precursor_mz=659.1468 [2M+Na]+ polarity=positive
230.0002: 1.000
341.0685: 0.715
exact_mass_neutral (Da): 318.0787. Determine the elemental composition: C14H14N4O3S. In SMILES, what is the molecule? O=C(O)C1CCCCN1C(=O)c1csc(-c2ncccn2)n1. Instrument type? Bruker timsTOF Pro 2. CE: 40 eV. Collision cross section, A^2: 236.3.
